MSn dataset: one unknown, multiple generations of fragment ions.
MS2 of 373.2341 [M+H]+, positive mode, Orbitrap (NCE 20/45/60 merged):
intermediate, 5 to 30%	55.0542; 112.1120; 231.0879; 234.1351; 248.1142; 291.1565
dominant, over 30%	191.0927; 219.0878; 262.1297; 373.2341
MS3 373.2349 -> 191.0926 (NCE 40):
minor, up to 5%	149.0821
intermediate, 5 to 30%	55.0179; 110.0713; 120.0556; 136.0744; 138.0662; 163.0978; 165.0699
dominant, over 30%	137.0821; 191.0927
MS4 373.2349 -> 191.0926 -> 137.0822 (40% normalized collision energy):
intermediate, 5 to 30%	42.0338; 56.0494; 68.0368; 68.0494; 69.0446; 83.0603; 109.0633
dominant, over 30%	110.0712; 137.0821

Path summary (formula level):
C19H29N6O2+ -(C10H18N2O)-> C9H11N4O+ -(C3H2O)-> C6H9N4+
Formula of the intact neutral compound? C19H28N6O2
Canonical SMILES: O=C(Nc1cnc(N2CCNCC2)nc1)C1CC(=O)N(C2CCCCC2)C1
